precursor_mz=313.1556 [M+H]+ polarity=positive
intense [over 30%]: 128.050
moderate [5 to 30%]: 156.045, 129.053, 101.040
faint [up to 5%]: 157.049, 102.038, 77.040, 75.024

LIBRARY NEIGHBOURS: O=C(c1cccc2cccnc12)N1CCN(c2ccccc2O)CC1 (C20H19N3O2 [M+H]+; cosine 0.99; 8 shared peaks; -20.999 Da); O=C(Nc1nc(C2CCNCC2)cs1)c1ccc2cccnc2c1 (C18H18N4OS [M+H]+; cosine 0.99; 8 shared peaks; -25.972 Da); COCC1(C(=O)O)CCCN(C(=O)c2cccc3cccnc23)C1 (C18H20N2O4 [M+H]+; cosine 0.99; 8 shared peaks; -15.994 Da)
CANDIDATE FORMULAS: C18H20N2O3 (+3.0 ppm), C18H20F4 (-5.7 ppm), C13H18F2N6O (-8.6 ppm); 36 CHNOPSFCl formulas within 10 ppm
FORMULA: C18H20N2O3
FRAGMENTS: 156.045 C10H6NO+; 128.050 C9H6N+; 77.040 C6H5+
SMILES: O=C(O)CN(C(=O)c1cccc2cccnc12)C1CCCCC1
INSTRUMENT: Bruker timsTOF Pro 2
COLLISION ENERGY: 60 eV
CCS: 168.7
